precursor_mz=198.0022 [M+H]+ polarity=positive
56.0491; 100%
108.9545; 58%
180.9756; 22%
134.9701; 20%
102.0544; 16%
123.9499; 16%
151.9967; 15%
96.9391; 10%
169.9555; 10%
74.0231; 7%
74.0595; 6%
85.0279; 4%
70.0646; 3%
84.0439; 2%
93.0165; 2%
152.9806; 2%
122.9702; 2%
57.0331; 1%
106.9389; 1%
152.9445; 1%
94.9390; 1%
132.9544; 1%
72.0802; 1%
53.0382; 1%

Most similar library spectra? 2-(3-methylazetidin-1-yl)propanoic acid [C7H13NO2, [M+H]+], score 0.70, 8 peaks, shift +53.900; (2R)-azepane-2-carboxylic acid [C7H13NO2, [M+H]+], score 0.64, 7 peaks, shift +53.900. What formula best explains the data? C5H11NO2Se. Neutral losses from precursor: H3N (ammonia) to 180.9756. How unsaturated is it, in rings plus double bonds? 1. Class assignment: Amino acids, peptides, and analogues. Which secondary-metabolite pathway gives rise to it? Amino acids and Peptides > Small peptides > Aminoacids. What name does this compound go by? L-selenomethionine. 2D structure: C[Se]CCC(N)C(=O)O. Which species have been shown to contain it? Homo sapiens, Allium sativum. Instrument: Orbitrap ID-X. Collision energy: NCE 30%.
